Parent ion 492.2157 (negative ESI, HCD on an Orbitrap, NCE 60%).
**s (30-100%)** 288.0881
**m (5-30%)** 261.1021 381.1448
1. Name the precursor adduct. [M-H]-
2. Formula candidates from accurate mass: C28H27N7O2 (+0.7 ppm), C19H33ClF5N5O2 (-2.7 ppm), C18H41FN3O5PS2 (+4.2 ppm), C32H31NO4 (-4.7 ppm); 111 CHNOPSFCl formulas within 5 ppm
3. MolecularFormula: C28H27N7O2
4. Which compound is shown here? JNK-IN-7
5. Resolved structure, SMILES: c1cc(NC(=O)C=CCN(C)C)cc(C(=O)Nc2ccc(Nc3nccc(-c4cccnc4)n3)cc2)c1
